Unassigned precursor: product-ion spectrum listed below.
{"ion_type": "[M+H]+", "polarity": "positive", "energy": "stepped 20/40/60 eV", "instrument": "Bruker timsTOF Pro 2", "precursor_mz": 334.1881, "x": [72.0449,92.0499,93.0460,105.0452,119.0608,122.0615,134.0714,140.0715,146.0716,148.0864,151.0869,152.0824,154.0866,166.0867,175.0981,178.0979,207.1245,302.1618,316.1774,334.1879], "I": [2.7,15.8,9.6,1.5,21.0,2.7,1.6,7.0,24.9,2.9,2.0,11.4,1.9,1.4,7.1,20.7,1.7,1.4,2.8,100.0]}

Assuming [M+H]+, subtracting the adduct gives 334.1881 - 1.0073 = 333.1808 Da for the neutral.
Against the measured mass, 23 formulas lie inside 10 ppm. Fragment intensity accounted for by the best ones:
C16H23N5O3 +2.2 ppm, 100%
C14H20FN9 -5.2 ppm, 88%
C10H24N9O2P +5.3 ppm, 77%
C11H21F2N9O -8.7 ppm, 77%
C21H23N3O -9.9 ppm, 88%
C14H20FN9 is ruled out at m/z 140.0715, a fragment that C16H23N5O3 explains as C7H10NO2+.
Final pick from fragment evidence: C16H23N5O3, at +2.2 ppm, RDBE 8.
With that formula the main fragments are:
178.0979 C9H12N3O+, loss of C7H12N2O2
175.0981 C9H11N4+, loss of C7H13NO3
152.0824 C7H10N3O+, loss of C9H14N2O2
146.0716 C8H8N3+, loss of C8H16N2O3
119.0608 C7H7N2+, loss of C9H17N3O3
93.0460 C5H5N2+, loss of C11H19N3O3
92.0499 C6H6N+, loss of C10H18N4O3
Bond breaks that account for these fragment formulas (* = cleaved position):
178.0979 *C1CN(c2cc(COC)ncn2)C1
146.0716 *Cc1cc(N2CC(*)C2)ncn1
93.0460 *Cc1cc(*)ncn1
Spectrum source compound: COCc1cc(N2CC(N3CC(C(=O)N(C)C)CC3=O)C2)ncn1, C16H23N5O3.
